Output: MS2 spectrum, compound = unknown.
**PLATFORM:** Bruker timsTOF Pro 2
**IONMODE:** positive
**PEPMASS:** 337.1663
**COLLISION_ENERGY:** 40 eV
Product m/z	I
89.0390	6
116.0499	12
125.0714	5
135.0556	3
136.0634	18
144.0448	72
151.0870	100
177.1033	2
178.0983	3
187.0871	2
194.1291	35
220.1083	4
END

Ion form [M+H]+; neutral M computed as 337.1663 - 1.0073 = 336.1590.
Candidates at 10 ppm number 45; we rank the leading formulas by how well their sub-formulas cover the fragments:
C19H20N4O2 +1.2 ppm, 99%
C16H21FN4O3 -2.2 ppm, 99%
C16H24N4O2S -8.8 ppm, 99%
C12H17FN10O +5.8 ppm, 98%
C17H25N2O3P -3.7 ppm, 83%
Rather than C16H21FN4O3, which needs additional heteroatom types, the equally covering C19H20N4O2 is selected (+1.2 ppm, RDBE 12).
What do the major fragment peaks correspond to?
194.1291 C10H16N3O+, loss of C9H5NO
151.0870 C8H11N2O+, loss of C11H10N2O
144.0448 C9H6NO+, loss of C10H15N3O
136.0634 C7H8N2O+, loss of C12H13N2O
116.0499 C8H6N+, loss of C11H15N3O2
What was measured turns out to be COc1cccnc1N1CCN(C(=O)c2cc3ccccc3[nH]2)CC1, i.e. C19H20N4O2.
Other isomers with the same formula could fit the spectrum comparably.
